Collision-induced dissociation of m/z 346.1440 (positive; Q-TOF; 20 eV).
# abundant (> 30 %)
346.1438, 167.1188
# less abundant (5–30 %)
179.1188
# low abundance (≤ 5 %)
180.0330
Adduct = [M+H]+
Candidate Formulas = C17H20ClN5O (+3.1 ppm), C16H24ClNO5 (+7.0 ppm), C10H25FN5O3PS (-9.4 ppm); 65 CHNOPSFCl formulas within 10 ppm
Formula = C17H20ClN5O
Fragments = 180.0330 C8H7ClN3+; 179.1188 C10H15N2O+; 167.1188 C9H15N2O+
Rdbe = 10
Smiles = Cc1c(Cl)cnc(NCC2CCCOC2c2nccn2C)c1C#N
